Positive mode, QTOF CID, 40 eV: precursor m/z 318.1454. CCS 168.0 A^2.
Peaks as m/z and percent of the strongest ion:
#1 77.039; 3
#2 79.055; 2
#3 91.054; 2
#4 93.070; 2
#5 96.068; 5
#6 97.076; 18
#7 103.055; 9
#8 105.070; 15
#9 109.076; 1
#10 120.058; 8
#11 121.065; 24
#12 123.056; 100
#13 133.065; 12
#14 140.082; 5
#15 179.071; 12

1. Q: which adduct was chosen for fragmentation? [M+H]+
2. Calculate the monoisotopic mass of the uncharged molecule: 317.1376
3. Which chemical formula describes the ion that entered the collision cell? C16H20N3O4+
4. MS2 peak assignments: 179.071 C10H11O3+; 133.065 C9H9O+; 123.056 C6H7N2O+; 121.065 C8H9O+; 120.058 C6H6N3+; 105.070 C8H9+; 103.055 C8H7+; 97.076 C5H9N2+
5. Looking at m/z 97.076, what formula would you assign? C5H9N2+
6. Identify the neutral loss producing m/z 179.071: C6H9N3O
7. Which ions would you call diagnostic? 91.054 = benzyl/tropylium; 77.039 = phenyl
8. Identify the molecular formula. C16H19N3O4
9. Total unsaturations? 9
10. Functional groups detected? carboxylic acid; amide; benzene ring; pyrazole
11. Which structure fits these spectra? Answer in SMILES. Cc1c(C(=O)NCCc2ccc(OCC(=O)O)cc2)cnn1C
